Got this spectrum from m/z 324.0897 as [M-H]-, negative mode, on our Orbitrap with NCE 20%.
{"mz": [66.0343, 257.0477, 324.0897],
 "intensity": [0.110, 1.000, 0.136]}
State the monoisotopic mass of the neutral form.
325.0982
Formulas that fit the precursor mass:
C10H20ClN5O3S (-1.7 ppm), C15H16FNO6 (+2.5 ppm), C18H16ClN3O (-3.7 ppm), C9H17F2N7S2 (+4.6 ppm); 29 CHNOPSFCl formulas within 5 ppm
Determine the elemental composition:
C18H16ClN3O
What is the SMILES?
O=C(Nc1ccc(Cl)cn1)C(Cc1ccccc1)n1cccc1
